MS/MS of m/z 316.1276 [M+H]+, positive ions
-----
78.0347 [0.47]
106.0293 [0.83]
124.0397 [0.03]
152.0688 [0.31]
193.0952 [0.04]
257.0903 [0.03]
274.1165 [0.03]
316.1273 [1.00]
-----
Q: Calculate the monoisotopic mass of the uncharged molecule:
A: 315.1195
Q: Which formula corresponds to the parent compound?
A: C14H16F3N3O2
Q: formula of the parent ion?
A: C14H17F3N3O2+
Q: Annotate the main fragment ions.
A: 274.1165 C12H15F3N3O+, 193.0952 C8H12F3N2+, 152.0688 C6H9F3N+, 106.0293 C6H4NO+
Q: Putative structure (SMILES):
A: CC(=O)NC1CCC(C(F)(F)F)N(C(=O)c2cccnc2)C1
Q: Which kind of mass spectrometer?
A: Bruker timsTOF Pro 2
Q: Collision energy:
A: 20/40/60 eV combined
Q: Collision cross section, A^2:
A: 166.9
